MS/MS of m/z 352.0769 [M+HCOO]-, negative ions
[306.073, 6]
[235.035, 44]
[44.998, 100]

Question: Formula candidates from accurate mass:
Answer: C13H16ClF2NO3 (+0.1 ppm), C14H14FN3O2S (-1.2 ppm), C6H16ClF2N7OS (-2.2 ppm), C9H14F5N3OS (+3.0 ppm); 26 CHNOPSFCl formulas within 5 ppm
Question: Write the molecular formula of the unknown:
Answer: C14H14FN3O2S
Question: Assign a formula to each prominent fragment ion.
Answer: 306.073 C14H13FN3O2S-, 235.035 C11H8FN2OS-
Question: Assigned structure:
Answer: CCNC(=O)c1nc(C(=O)NCc2ccccc2F)cs1
Question: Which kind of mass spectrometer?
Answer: Orbitrap ID-X
Question: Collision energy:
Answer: NCE 20
